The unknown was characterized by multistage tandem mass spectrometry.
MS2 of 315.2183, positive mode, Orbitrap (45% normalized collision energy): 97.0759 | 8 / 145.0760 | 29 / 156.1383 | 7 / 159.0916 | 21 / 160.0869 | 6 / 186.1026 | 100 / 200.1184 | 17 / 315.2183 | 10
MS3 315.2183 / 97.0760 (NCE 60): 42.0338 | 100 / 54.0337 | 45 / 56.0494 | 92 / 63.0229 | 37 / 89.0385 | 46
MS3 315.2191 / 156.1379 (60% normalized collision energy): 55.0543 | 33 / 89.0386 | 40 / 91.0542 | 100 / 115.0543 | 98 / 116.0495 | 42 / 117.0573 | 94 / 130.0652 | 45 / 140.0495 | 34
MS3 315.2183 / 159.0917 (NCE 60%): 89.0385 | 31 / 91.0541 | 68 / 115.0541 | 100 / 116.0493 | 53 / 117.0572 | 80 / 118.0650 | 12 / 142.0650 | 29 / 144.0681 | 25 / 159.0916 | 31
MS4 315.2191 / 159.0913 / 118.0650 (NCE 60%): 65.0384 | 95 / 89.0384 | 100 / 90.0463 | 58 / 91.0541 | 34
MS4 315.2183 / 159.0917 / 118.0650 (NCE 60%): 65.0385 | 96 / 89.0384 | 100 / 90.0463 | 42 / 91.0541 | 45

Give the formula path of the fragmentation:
C18H27N4O+, minus C13H18N2O gives C5H9N2+
C18H27N4O+, minus C9H9N3 gives C9H18NO+
1. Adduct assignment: [M+H]+
2. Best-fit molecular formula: C18H26N4O
3. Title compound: 2-methyl-1-[3-methyl-4-(6-methylquinazolin-4-yl)piperazin-1-yl]propan-2-ol
4. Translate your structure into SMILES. Cc1ccc2ncnc(N3CCN(CC(C)(C)O)CC3C)c2c1
